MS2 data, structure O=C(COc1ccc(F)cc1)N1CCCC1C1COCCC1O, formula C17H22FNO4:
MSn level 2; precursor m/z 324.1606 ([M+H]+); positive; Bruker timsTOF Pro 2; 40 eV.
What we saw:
83.0737 (10) <C5H9N+>; 95.0303 (23) <C6H4F+>; 97.0458 (21) <C6H6F+>; 108.0814 (12); 112.0771 (7) <C6H10NO+>; 122.0966 (8) <C8H12N+>; 124.1124 (7) <C8H14N+>; 125.0405 (100) <C7H6FO+>; 136.1123 (7) <C9H14N+>; 152.1079 (8); 194.0983 (24) <C11H13FNO+>
CCS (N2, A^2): 175.0
